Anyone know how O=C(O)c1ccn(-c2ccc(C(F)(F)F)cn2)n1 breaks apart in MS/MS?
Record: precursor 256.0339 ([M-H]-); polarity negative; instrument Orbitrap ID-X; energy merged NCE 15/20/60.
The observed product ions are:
mzs <- c(50.0031, 65.0140, 94.0093, 98.0031, 114.0155, 118.0093, 138.0155, 161.0325, 165.0262, 185.0325, 212.0434)
intensities <- c(3, 7, 8, 2, 10, 3, 3, 13, 4, 7, 100)
